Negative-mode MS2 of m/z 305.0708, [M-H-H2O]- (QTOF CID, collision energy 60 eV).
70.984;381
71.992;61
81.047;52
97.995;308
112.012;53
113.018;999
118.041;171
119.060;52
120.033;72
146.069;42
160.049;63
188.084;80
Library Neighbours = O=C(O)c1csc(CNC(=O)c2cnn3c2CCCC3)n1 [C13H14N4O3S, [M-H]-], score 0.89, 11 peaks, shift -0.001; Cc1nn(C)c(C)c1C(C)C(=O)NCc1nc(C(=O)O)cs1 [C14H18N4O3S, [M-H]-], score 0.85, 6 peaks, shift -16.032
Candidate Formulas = C10H14F2N4O6 (+1.5 ppm), C13H16N4O4S (-1.8 ppm), C15H17ClN2O4 (+3.0 ppm), C9H19ClF2N2O6 (-4.1 ppm); 74 CHNOPSFCl formulas within 10 ppm
Formula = C15H17ClN2O4
Fragments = 120.033 C6H4N2O-; 113.018 C6H6Cl-; 81.047 C4H5N2-
Smiles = O=C(CN1CCCCCC1=O)Nc1ccc(C(=O)O)c(Cl)c1
Name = 2-chloro-4-[2-(2-oxoazepan-1-yl)acetamido]benzoic acid
